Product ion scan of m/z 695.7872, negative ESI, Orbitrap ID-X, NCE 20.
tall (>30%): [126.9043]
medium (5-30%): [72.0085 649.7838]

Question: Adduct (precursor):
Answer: [M+HCOO]-
Question: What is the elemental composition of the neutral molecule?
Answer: C15H12I3NO4
Question: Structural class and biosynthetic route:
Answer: Amino acids and Peptides > Small peptides
Question: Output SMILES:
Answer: NC(Cc1cc(I)c(Oc2ccc(O)c(I)c2)c(I)c1)C(=O)O
Question: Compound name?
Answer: liothyronine
